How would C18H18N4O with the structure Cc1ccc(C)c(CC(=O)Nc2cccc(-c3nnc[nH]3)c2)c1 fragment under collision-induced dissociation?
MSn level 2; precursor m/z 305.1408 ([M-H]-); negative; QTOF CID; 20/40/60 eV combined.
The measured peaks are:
{"mz": [131.0488, 156.0340, 158.0594, 159.0675, 185.0463, 186.0545, 305.1407], "intensity": [3, 4, 6, 17, 76, 3, 100]}
